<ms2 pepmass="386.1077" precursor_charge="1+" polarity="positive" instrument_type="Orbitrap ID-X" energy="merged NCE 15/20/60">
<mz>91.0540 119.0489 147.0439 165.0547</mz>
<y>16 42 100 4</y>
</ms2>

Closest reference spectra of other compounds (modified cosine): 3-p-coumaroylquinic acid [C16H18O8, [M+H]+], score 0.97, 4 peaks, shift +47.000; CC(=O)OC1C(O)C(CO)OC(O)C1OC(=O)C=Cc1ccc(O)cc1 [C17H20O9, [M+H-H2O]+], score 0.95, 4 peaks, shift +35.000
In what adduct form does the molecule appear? [M+NH4]+
Which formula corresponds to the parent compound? C16H16O10
Key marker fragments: 147.0439 = coumaroyl acylium, 91.0540 = benzyl/tropylium
Compound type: Phenylpropanoids and polyketides > Cinnamic acids and derivatives > Hydroxycinnamic acids and derivatives
Structure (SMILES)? c1cc(C=CC(=O)OC(C(=O)O)C(O)(CC(=O)O)C(=O)OC)ccc1O
